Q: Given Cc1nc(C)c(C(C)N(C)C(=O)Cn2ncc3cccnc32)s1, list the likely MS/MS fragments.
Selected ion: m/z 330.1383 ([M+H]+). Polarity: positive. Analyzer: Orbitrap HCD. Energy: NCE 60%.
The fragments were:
140.0534 999
99.0266 683
65.0387 531
132.0561 390
58.9951 387
97.0109 59
55.0543 47
120.0560 23
105.0450 22
